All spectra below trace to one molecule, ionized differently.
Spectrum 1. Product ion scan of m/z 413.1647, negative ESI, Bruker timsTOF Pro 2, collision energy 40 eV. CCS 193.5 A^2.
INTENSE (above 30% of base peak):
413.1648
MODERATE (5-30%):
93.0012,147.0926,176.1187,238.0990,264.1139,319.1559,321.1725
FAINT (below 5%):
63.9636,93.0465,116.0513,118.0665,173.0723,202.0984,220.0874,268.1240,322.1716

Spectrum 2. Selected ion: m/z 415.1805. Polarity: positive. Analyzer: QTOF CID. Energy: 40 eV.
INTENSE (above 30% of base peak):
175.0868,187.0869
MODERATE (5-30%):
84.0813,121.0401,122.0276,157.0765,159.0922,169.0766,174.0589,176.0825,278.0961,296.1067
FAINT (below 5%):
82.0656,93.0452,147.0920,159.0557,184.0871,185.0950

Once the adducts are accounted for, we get 414.1720 from 413.1647 as [M-H]-; 414.1732 from 415.1805 as [M+H]+.
Which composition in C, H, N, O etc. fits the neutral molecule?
C21H26N4O3S
Which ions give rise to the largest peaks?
from the [M-H]- precursor, 321.1725 C19H21N4O-, 264.1139 C16H14N3O-, 238.0990 C14H12N3O-, 176.1187 C10H14N3-, 147.0926 C9H11N2-
What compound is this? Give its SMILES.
CCS(=O)(=O)N1CCC(Nc2ncccc2C(=O)N2CCc3ccccc32)CC1
